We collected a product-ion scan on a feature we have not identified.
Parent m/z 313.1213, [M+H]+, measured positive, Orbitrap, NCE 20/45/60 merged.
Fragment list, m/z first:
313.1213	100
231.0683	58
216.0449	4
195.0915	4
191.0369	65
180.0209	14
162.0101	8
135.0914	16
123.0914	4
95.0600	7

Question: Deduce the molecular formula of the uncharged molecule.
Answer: C17H17ClN4
Question: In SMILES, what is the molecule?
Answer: C1(Cn2cc(C)cn2)CN(c2ccc3cc(Cl)ccc3n2)C1
